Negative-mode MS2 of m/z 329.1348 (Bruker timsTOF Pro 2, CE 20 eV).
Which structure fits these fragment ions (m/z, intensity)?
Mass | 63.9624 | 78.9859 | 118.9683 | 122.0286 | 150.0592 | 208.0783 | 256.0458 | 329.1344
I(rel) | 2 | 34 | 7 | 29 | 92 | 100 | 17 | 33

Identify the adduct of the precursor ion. [M-H]-
Neutral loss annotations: C4H11N (diethylamine) to 256.0458
Formula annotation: C15H23FN2O3S
Identify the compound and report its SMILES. CCN(CC)S(=O)(=O)CC(=O)NC(C)(C)c1cccc(F)c1
